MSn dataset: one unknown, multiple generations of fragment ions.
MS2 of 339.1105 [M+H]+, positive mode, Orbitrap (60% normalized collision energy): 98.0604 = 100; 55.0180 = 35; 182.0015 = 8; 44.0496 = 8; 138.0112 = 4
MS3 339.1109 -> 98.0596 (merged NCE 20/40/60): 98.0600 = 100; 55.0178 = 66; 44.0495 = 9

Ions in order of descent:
C16H20ClN2O4+ -(C11H12ClNO3)-> C5H8NO+
formula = C16H19ClN2O4
smiles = CC1(C)COCCN1C(=O)CCn1c(=O)oc2cc(Cl)ccc21
